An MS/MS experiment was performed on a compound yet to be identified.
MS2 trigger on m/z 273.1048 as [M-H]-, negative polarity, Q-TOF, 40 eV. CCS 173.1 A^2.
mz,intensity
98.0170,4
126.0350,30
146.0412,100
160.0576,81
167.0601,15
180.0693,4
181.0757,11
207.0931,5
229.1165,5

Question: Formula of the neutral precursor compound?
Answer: C15H15FN2O2
Question: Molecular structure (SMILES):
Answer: C(c1cc(F)cc2cccnc12)N1CCC(C(=O)O)C1
